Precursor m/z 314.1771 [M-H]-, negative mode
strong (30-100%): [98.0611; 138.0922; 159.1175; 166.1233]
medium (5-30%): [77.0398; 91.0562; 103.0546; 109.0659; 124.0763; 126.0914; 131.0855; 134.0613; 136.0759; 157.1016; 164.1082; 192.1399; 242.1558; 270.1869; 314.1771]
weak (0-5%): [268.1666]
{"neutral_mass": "315.1834", "formula": "C19H25NO3", "fragments": "166.1233 C10H16NO-, 164.1082 C10H14NO-, 159.1175 C12H15-, 138.0922 C8H12NO-, 98.0611 C5H8NO-", "smiles": "O=C(O)CC(c1ccccc1)C1CCN(C(=O)C2CCC2)CC1", "instrument": "Bruker timsTOF Pro 2", "collision_energy": "40 eV", "ccs": "187.4"}
